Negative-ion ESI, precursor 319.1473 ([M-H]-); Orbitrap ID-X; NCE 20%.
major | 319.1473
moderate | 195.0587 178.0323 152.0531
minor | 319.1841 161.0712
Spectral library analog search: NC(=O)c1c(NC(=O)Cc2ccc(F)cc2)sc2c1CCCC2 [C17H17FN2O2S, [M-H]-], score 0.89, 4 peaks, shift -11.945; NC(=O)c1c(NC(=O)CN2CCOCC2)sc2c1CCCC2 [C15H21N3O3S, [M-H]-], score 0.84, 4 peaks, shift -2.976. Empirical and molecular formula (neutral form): C17H24N2O2S. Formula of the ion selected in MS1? C17H23N2O2S-. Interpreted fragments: 195.0587 C9H11N2OS-, 178.0323 C9H8NOS-, 152.0531 C8H10NS-. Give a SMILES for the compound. NC(=O)c1c(NC(=O)CCC2CCCC2)sc2c1CCCC2.
